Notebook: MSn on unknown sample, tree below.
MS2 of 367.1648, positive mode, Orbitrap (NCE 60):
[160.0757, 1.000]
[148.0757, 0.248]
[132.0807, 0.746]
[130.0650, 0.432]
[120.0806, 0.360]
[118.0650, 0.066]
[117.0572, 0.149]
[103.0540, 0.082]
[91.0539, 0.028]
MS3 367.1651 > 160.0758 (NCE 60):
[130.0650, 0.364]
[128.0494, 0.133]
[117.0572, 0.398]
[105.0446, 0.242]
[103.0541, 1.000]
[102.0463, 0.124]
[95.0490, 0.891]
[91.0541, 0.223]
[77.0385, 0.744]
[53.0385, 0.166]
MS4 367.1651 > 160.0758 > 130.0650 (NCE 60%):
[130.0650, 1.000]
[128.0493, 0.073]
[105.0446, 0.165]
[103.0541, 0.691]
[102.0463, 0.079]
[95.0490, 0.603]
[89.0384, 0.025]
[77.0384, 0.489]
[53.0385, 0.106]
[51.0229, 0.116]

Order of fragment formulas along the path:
C21H23N2O4+ -(C11H13NO3)-> C10H10NO+ -(CH2O)-> C9H8N+
{"adduct": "[M+H]+", "formula": "C21H22N2O4", "class": "Organic acids and derivatives > Carboxylic acids and derivatives > Amino acids, peptides, and analogues", "smiles": "c1cccc(CC(NC(=O)CCn2ccc3cccc(OC)c32)C(=O)O)c1", "name": "EiM08-13459"}
